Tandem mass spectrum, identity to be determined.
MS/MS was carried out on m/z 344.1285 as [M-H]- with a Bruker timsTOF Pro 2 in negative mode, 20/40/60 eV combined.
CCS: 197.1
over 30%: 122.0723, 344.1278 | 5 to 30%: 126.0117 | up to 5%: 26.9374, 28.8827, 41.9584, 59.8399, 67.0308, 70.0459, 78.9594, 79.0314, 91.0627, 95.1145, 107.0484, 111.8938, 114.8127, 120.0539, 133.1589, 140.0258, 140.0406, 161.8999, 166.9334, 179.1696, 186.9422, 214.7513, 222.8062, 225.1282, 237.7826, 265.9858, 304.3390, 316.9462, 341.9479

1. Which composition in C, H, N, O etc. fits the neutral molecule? C17H20ClN5O
2. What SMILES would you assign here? C1CC(NC(=O)N(C)Cc2cnccn2)CN1c1ccc(Cl)cc1
